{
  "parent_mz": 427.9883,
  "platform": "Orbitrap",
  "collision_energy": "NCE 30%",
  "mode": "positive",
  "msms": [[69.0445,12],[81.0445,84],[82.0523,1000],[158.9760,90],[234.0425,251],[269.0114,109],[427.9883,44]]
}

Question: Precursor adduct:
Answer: [M+H]+
Question: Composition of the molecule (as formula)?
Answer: C18H13Cl4N3O
Question: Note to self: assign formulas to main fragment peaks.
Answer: 269.0114 C11H9Cl2N3O+, 234.0425 C11H9ClN3O+, 82.0523 C4H6N2+
Question: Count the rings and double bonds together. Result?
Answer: 12
Question: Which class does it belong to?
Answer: Benzene and substituted derivatives / Halobenzenes
Question: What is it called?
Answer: oxiconazole
Question: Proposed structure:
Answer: Clc1ccc(CON=C(Cn2ccnc2)c2ccc(Cl)cc2Cl)c(Cl)c1
